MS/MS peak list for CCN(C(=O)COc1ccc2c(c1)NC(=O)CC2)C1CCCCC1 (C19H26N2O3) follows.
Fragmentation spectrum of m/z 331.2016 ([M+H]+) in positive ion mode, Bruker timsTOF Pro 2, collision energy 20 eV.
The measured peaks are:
mz,intensity
126.1280,2
164.0711,3
168.1390,3
176.0709,9
204.0659,7
231.1131,3
249.1239,100
331.2022,89
CCS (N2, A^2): 190.2
